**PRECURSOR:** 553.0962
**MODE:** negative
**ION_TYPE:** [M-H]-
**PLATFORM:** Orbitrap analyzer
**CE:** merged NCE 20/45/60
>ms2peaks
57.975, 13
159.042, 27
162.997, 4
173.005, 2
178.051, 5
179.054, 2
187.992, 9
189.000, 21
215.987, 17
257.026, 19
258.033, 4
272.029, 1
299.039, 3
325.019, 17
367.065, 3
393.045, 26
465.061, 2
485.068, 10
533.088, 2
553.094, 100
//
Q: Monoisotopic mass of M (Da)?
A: 554.1036
Q: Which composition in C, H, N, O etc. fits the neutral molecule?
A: C27H18F4N4O3S
Q: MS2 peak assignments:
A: 159.042 C8H6F3-
Q: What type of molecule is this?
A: Organic oxygen compounds > Organooxygen compounds > Ethers
Q: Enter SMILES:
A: N#Cc1c(Oc2ccc(F)c(NC(=O)Cc3cccc(C(F)(F)F)c3)c2)ccc2nc(NC(=O)C3CC3)sc12
